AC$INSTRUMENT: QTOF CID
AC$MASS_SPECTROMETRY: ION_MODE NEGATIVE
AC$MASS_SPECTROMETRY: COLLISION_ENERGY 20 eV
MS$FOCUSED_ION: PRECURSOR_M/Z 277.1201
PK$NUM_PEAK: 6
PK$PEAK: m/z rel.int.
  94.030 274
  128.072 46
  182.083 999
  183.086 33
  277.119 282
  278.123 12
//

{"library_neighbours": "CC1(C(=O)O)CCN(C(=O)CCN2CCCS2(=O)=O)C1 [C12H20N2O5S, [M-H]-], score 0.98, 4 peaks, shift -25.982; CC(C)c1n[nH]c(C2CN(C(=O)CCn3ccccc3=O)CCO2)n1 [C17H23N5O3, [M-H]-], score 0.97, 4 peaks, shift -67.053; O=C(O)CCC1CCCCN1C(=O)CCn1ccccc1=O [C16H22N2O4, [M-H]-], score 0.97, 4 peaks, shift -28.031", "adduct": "[M-H]-", "formula": "C14H18N2O4", "precursor_ion": "C14H17N2O4-", "fragments": "182.083 C9H12NO3-; 128.072 C6H10NO2-; 94.030 C5H4NO-", "rdbe": "7", "smiles": "O=C(CCn1ccccc1=O)NC1CCCC1C(=O)O"}
